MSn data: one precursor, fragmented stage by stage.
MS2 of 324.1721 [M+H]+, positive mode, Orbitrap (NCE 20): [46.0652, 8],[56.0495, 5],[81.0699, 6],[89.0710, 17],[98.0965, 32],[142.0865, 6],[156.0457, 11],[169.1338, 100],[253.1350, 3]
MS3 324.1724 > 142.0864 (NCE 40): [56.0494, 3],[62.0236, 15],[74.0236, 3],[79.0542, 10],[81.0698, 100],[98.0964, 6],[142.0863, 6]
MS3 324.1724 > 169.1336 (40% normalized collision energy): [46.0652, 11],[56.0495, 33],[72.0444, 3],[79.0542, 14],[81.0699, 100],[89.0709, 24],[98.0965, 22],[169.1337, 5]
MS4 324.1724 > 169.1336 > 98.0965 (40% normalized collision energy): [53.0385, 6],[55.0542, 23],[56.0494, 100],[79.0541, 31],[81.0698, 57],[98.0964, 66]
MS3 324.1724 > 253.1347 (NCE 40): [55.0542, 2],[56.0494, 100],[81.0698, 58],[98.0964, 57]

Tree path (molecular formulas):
C16H23FN3O3+ -(C9H11FN2O)-> C7H12NO2+
C16H23FN3O3+ -(C7H6FNO2)-> C9H17N2O+ -(C3H5NO)-> C6H12N+
C16H23FN3O3+ -(C3H5NO)-> C13H18FN2O2+
FORMULA	C16H22FN3O3
SMILES	CCNC(=O)NC1CCCC(OC(=O)Nc2ccc(F)cc2)C1
